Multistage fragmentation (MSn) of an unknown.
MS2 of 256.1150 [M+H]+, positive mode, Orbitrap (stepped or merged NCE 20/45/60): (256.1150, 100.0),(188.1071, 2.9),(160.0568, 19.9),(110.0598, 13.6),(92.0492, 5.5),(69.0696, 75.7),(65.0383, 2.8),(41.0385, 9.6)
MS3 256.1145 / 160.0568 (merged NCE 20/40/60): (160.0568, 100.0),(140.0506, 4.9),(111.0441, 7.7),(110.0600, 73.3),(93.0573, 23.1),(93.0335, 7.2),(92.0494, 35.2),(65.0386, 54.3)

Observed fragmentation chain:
C13H16F2NO2+, minus C6H8O gives C7H8F2NO+
Molecular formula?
C13H15F2NO2
Q: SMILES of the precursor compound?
O=C(Nc1ccc(OC(F)F)cc1)C1CCCC1
